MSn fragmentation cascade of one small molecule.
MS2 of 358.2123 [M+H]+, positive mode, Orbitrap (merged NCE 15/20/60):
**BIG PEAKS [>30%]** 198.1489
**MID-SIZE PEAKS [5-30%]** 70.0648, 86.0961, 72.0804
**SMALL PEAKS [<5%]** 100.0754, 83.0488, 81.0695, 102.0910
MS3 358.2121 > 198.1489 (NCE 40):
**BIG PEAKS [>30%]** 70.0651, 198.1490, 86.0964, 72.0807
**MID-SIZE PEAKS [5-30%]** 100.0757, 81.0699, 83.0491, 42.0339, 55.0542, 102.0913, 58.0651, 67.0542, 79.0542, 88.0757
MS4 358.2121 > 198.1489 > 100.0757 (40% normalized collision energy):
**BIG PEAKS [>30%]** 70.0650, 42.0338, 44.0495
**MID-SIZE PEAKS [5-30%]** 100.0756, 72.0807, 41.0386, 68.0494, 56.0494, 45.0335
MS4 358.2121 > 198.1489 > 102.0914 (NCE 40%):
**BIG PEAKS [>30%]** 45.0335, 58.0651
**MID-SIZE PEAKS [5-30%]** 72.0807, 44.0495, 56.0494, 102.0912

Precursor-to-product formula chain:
C20H28N3O3+ -(C9H8N2O)-> C11H20NO2+ -(C6H10O)-> C5H10NO+
C20H28N3O3+ -(C9H8N2O)-> C11H20NO2+ -(C6H8O)-> C5H12NO+
Formula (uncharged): C20H27N3O3. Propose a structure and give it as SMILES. Cc1ccccc1-c1noc(C(C)N2CCOCC3(CCOCC3)C2)n1.
